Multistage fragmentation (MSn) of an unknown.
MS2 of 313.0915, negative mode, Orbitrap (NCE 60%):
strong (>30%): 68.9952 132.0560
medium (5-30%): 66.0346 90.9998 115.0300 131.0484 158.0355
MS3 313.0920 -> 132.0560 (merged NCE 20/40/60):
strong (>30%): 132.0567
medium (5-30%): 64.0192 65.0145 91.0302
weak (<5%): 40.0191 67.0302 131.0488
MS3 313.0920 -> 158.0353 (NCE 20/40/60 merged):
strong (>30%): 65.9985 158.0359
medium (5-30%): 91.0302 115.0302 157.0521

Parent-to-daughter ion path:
C13H12F3N4O2- -(C6H6F3NO2)-> C7H6N3-
C13H12F3N4O2- -(C5H8F3NO)-> C8H4N3O-
{"adduct": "[M-H]-", "formula": "C13H13F3N4O2", "smiles": "Nc1ccn2ncc(C(=O)N3CCOC(C(F)(F)F)C3)c2c1"}
